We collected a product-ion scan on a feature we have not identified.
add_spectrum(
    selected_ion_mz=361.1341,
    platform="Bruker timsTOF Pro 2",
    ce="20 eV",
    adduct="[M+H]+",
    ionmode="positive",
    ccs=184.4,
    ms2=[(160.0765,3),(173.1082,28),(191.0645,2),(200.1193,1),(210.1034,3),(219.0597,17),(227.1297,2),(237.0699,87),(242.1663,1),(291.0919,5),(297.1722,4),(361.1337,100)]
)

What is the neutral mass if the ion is [M+H]+? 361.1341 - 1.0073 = 360.1268 Da.
Considering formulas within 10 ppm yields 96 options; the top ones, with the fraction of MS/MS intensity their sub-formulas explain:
C14H21FN4O4S +0.2 ppm, 99%
C15H25N2O4PS -1.2 ppm, 100%
C16H25ClN2O3S -1.7 ppm, 100%
C9H22ClFN8O2S +2.6 ppm, 100%
C17H20N4O3S +3.4 ppm, 100%
Rather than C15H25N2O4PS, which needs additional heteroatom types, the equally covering C17H20N4O3S is selected (+3.4 ppm, RDBE 10).
Assign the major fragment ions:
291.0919 C13H15N4O2S+, loss of C4H6O
237.0699 C11H13N2O2S+, loss of C6H8N2O
219.0597 C11H11N2OS+, loss of C6H10N2O2
173.1082 C11H13N2+, loss of C6H8N2O3S
All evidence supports C17H20N4O3S with the connectivity Cc1cc(C)cc(-n2ccnc2S(=O)(=O)Cc2noc(CCC)n2)c1.
